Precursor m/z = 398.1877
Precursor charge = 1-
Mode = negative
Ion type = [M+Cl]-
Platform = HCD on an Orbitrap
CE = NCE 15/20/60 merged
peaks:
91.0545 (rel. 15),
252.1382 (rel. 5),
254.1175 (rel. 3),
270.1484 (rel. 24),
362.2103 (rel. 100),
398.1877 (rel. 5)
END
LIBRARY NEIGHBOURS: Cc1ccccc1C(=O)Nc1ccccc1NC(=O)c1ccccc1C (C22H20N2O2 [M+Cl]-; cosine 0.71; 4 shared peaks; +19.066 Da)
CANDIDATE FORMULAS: C19H29F4NO (-0.6 ppm), C18H34ClNO4 (+1.8 ppm), C16H33N3O4S (-2.4 ppm), C14H27F2N7O2 (-3.1 ppm), C24H29NO2 (-4.2 ppm); 16 CHNOPSFCl formulas within 5 ppm
FORMULA: C24H29NO2
FRAGMENTS: 362.2103 C24H28NO2-; 270.1484 C17H20NO2-; 91.0545 C7H7-
CLASS: Benzoquinolines
SMILES: CC1(C)CC(=O)C2=C(C1)NC1=C(C(=O)CC(C)(C)C1)C2Cc1ccccc1
